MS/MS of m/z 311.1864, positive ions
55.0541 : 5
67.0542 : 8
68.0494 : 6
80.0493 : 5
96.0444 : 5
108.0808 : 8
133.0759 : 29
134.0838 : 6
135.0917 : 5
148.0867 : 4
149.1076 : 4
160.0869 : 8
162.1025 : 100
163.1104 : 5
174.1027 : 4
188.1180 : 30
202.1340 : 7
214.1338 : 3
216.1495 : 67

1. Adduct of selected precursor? [M+H]+
2. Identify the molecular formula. C18H22N4O
3. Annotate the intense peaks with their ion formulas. 216.1495 C13H18N3+, 202.1340 C12H16N3+, 188.1180 C11H14N3+, 162.1025 C9H12N3+, 160.0869 C9H10N3+, 133.0759 C8H9N2+, 108.0808 C7H10N+, 67.0542 C5H7+
4. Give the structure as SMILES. Cc1cc(N2CCC(COc3ccccn3)C2)nc(C2CC2)n1
5. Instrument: Orbitrap ID-X
6. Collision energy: NCE 60%
